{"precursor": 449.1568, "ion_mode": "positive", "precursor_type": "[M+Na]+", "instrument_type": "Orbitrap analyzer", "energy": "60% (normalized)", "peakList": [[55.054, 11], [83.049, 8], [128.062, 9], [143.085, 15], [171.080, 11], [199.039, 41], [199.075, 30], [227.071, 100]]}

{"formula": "C24H26O7", "fragments": "227.071 C14H11O3+, 199.075 C13H11O2+, 171.080 C12H11O+, 83.049 C5H7O+, 55.054 C4H7+", "smiles": "CC(=CC)C(=O)OC1c2c(ccc3ccc(=O)oc23)OC1C(C)(C)OC(=O)C=C(C)C", "name": "3'-Angeloyloxy-4'-senecioyloxy-2',3'-dihydrooroselol"}
